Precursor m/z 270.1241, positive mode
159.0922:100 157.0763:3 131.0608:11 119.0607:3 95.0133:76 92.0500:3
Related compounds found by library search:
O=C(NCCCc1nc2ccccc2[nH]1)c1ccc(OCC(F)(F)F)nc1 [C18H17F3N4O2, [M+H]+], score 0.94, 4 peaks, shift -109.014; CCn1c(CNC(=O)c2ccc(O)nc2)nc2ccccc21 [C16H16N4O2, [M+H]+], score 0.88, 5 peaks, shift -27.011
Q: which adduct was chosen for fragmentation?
[M+H]+
Calculate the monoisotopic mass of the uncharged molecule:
269.1164
Candidate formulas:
C15H15N3O2 (+1.5 ppm), C14H20ClNO2 (-5.3 ppm), C8H20FN5S2 (+8.9 ppm), C9H20ClN3O4 (+9.6 ppm); 19 CHNOPSFCl formulas within 10 ppm
Which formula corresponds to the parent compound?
C15H15N3O2
Elemental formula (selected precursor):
C15H16N3O2+
Major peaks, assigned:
159.0922 C10H11N2+; 131.0608 C8H7N2+; 95.0133 C5H3O2+
Which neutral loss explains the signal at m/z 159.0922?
C5H5NO2
Which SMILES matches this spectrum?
c1(CCCNC(=O)c2ccoc2)nc2ccccc2[nH]1
Instrument:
Bruker timsTOF Pro 2
Energy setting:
40 eV
CCS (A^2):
163.2
